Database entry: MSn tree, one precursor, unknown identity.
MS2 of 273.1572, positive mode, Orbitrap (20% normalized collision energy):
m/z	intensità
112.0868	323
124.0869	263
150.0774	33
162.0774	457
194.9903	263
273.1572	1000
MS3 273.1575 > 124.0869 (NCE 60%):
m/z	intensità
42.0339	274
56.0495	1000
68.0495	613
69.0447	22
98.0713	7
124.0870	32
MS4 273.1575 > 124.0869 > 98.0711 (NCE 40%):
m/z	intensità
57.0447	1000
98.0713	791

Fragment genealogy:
C12H17N8+ -(C6H7N5)-> C6H10N3+ -(C2H2)-> C4H8N3+
Q: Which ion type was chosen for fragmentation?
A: [M+H]+
Q: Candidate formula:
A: C12H16N8
Q: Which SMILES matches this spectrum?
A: Cc1cc(NCCc2nnc(C)n2C)n2ncnc2n1
